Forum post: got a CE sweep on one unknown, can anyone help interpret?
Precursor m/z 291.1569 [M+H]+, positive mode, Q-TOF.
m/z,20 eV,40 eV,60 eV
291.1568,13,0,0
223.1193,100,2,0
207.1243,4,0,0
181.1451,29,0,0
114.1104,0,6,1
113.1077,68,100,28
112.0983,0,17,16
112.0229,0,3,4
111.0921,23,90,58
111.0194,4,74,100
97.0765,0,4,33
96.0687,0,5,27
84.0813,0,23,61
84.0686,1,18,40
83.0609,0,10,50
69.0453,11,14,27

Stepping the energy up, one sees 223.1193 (C10H15N4O2+) lose its lead to 111.0194 (C4H3N2O2+).
{"fragments": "223.1193 C10H15N4O2+, 181.1451 C9H17N4+, 113.1077 C6H13N2+, 111.0921 C6H11N2+, 111.0194 C4H3N2O2+, 97.0765 C5H9N2+, 96.0687 C5H8N2+, 84.0813 C5H10N+", "formula": "C13H18N6O2", "smiles": "c1cc(NC(=O)N2CCN(CC)C(c3ncc[nH]3)C2)no1"}
